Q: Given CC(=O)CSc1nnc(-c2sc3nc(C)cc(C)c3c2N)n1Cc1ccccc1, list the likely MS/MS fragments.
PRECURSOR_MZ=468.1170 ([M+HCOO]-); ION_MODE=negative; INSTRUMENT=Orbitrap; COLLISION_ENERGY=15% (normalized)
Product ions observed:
data = [(44.9977, 89), (365.0758, 52), (422.1101, 100, "C21H20N5OS2-")]
